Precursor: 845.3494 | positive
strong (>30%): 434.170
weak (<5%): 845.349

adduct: [2M+Na]+
neutral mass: 411.1794
formula: C22H25N3O5
instrument: Bruker timsTOF Pro 2
collision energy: stepped 20/40/60 eV
ccs: 268.8
